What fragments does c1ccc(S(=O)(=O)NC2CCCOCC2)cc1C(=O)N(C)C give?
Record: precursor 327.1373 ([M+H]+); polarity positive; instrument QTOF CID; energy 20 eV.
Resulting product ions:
**major [30-100%]** 229.0651,327.1389
**moderate [5-30%]** 81.0708,99.0814
**minor [0-5%]** 79.0550,148.0768,212.0383,282.0798
